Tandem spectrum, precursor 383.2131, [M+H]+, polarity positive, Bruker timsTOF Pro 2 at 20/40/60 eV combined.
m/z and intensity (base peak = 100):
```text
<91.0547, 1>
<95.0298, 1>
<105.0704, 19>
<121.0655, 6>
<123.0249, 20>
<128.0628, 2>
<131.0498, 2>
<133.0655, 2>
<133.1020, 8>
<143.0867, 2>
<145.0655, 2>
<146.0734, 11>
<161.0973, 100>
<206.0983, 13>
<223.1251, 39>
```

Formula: C23H27FN2O2
Groups: amide; secondary amine; benzene ring; piperidine; aryl fluoride
Smiles: Cc1ccc2c(c1)OCCCC2NC1CCN(C(=O)c2ccccc2F)CC1
